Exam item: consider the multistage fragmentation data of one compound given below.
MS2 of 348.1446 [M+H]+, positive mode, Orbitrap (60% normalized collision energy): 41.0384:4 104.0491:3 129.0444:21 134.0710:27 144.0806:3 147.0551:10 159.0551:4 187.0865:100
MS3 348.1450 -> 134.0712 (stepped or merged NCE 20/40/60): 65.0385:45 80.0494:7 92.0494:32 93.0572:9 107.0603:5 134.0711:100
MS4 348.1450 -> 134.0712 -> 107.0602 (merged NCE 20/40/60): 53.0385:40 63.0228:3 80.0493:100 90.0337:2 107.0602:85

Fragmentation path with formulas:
C19H18N5O2+ -(C12H10N2O2)-> C7H8N3+ -(CHN)-> C6H7N2+
Formula: C19H17N5O2. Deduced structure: CCC(C(=O)Nc1nc2ccccc2[nH]1)n1cnc2ccccc2c1=O.
